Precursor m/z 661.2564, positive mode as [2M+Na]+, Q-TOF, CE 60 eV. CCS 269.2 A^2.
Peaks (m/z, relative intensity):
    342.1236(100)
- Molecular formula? C16H18FN3O3
- Calculated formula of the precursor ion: C32H36F2N6NaO6+
